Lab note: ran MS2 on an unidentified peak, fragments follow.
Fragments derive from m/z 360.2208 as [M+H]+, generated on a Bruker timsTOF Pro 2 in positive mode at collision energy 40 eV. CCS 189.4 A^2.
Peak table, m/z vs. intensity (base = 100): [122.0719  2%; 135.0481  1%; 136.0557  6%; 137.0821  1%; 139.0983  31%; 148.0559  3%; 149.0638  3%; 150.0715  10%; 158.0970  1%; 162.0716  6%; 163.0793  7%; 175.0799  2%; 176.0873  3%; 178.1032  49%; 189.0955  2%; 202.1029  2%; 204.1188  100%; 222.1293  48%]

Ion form [M+H]+; neutral M computed as 360.2208 - 1.0073 = 359.2135.
28 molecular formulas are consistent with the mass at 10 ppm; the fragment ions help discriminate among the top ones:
C16H27F2N5O2 +0.7 ppm, 57%
C17H31FN3O2P -0.7 ppm, 47%
C19H26FN5O +3.9 ppm, 100%
C16H30FN5OS -5.5 ppm, 57%
C11H25F4N9 -9.4 ppm, 41%
Since C19H26FN5O explains more fragment intensity than any rival, it was chosen (+3.9 ppm, RDBE 9).
Can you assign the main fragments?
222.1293 C13H17FNO+, loss of C6H10N4
204.1188 C13H15FN+, loss of C6H12N4O
178.1032 C11H13FN+, loss of C8H14N4O
163.0793 C10H10FN+, loss of C9H17N4O
162.0716 C10H9FN+, loss of C9H18N4O
150.0715 C9H9FN+, loss of C10H18N4O
139.0983 C6H11N4+, loss of C13H16FNO
Structural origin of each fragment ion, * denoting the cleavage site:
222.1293 *C(C)c1cc(F)ccc1N1CCC(O)CC1
204.1188 *C1CCN(c2ccc(F)cc2C(*)C)CC1
178.1032 *c1cc(F)ccc1N1CCC(*)CC1
139.0983 *Nc1ccnc(N(C)C)n1
Answer: C19H26FN5O, CC(Nc1ccnc(N(C)C)n1)c1cc(F)ccc1N1CCC(O)CC1
